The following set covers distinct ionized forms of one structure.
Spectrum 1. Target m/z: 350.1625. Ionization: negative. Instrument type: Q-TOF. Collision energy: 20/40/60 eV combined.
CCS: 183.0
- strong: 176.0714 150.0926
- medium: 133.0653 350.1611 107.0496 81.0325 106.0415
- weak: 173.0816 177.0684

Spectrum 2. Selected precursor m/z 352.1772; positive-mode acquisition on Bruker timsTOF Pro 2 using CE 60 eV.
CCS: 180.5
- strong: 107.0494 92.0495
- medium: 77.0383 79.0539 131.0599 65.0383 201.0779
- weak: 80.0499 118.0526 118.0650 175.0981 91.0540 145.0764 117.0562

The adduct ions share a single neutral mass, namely 351.1698 from 350.1625 as [M-H]-; 351.1699 from 352.1772 as [M+H]+.
{"formula": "C19H21N5O2", "fragments": "from the [M-H]- precursor, 176.0714 C10H10NO2-; 150.0926 C9H12NO-; 133.0653 C9H9O-; 107.0496 C7H7O-; 106.0415 C5H4N3-", "smiles": "c1c(O)cccc1CC(C)NC(=O)Nc1ccn(Cc2ccccn2)n1"}
